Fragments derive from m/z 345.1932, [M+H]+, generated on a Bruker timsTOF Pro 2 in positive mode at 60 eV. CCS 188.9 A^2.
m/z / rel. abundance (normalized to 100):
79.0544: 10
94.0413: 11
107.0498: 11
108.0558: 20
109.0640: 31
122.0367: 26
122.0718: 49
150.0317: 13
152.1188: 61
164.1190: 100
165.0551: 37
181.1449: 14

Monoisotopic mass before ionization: 344.1848
Assign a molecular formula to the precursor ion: C18H25N4O3+
Fragment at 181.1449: C9H17N4+
Determine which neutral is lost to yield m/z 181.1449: C9H8O3
Give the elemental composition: C18H24N4O3
Propose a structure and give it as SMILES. COc1cc(C)cc(C(=O)NCCc2nnc3n2CCCCC3)c1O
